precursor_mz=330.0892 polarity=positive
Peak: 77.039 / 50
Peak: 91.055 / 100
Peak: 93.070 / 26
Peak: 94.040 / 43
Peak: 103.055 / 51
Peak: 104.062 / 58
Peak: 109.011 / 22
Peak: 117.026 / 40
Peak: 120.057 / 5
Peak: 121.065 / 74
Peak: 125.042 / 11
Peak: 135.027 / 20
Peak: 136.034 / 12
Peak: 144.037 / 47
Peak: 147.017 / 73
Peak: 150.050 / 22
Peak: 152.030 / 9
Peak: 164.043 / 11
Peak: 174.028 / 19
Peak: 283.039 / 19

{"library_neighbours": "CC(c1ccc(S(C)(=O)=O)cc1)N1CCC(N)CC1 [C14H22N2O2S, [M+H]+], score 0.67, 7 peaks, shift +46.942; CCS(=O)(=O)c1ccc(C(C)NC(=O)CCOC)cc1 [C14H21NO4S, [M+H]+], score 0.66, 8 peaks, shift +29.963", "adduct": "[M+H]+", "formula": "C14H14F3N3OS", "smiles": "CC(Nc1nccc(C(F)(F)F)n1)c1ccc(S(C)=O)cc1", "instrument": "Bruker timsTOF Pro 2", "collision_energy": "60 eV", "ccs": "171.3"}
